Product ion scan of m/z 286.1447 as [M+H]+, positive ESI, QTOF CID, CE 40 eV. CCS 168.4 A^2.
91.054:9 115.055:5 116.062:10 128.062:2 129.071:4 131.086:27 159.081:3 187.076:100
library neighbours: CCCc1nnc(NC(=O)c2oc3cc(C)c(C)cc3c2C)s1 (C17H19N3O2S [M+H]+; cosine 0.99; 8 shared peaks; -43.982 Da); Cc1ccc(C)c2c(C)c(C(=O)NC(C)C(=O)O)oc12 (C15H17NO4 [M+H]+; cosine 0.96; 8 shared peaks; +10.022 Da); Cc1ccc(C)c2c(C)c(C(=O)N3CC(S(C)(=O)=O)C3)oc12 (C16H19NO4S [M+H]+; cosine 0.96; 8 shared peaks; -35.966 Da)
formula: C17H19NO3
fragments: 187.076 C12H11O2+, 131.086 C10H11+, 116.062 C9H8+
name: N-(1-hydroxypent-4-yn-2-yl)-3,4,7-trimethyl-1-benzofuran-2-carboxamide
smiles: C#CCC(CO)NC(=O)c1oc2c(C)ccc(C)c2c1C
